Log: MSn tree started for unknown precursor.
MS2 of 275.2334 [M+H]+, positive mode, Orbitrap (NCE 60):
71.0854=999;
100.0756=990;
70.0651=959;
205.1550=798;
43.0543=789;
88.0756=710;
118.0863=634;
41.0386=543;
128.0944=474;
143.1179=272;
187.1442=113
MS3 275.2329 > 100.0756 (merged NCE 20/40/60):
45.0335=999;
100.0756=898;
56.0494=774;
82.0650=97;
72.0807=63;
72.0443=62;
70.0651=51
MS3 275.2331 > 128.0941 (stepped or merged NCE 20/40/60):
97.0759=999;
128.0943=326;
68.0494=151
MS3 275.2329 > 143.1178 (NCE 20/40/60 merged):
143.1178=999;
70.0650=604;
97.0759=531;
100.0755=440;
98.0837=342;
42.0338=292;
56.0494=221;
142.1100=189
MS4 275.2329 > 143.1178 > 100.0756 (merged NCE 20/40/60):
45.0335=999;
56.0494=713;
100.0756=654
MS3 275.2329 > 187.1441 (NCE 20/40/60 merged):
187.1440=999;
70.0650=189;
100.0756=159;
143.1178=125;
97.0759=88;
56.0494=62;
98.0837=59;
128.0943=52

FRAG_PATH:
C14H31N2O3+ -(C9H21NO2)-> C5H10NO+
C14H31N2O3+ -(C8H19O2)-> C6H12N2O+
C14H31N2O3+ -(C7H16O2)-> C7H15N2O+ -(C2H5N)-> C5H10NO+
C14H31N2O3+ -(C5H12O)-> C9H19N2O2+
Anyone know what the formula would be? C14H30N2O3. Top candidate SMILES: CCC(C)(C)OCC(O)CN1CCN(CCO)CC1.
